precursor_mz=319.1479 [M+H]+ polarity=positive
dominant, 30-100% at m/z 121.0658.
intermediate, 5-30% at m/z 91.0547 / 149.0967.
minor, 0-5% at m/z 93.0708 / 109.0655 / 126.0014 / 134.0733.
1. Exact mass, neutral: 318.1402
2. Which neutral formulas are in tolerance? C17H22N2O2S (+1.3 ppm), C9H18F4N6O2 (-6.6 ppm), C19H20F2O2 (-7.9 ppm), C8H21F2N6O3P (+8.0 ppm), C14H24Cl2N4 (+8.9 ppm); 44 CHNOPSFCl formulas within 10 ppm
3. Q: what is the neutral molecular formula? C17H22N2O2S
4. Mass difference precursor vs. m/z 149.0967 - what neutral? C7H10N2OS
5. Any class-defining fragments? 121.0658 = methoxybenzyl; 91.0547 = benzyl/tropylium
6. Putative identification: N-ethyl-N-[1-(4-methoxyphenyl)propan-2-yl]-3-methyl-1,2-thiazole-4-carboxamide
7. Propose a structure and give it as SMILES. CCN(C(=O)c1csnc1C)C(C)Cc1ccc(OC)cc1
8. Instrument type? Bruker timsTOF Pro 2
9. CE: 40 eV
10. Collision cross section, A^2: 169.8
